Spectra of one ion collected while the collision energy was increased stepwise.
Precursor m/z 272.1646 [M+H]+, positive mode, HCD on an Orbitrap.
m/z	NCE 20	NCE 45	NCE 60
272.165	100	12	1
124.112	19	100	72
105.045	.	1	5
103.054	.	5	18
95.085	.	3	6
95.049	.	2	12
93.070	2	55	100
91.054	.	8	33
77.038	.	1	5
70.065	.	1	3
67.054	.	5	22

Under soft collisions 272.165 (C17H22NO2+) leads; under hard collisions 93.070 (C7H9+) leads.
1. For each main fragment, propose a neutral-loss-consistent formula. 124.112 C8H14N+; 103.054 C8H7+; 95.049 C6H7O+; 93.070 C7H9+; 91.054 C7H7+; 67.054 C5H7+
2. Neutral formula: C17H21NO2
3. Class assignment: Tropane alkaloids
4. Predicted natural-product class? Alkaloids; Ornithine alkaloids
5. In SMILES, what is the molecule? C=C(C(=O)OC1CC2CCC(C1)N2C)c1ccccc1
6. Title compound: Atropamine (Apoatropin)
7. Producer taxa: Physochlaina alaica, Duboisia myoporoides, Datura stramonium, Datura inoxia and 6 more
